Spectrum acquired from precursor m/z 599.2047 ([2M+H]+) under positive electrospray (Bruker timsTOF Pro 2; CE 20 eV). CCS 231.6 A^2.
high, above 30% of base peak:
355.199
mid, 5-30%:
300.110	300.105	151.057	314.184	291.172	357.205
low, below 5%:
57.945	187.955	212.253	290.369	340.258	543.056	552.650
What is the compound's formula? C14H18FNO3S.
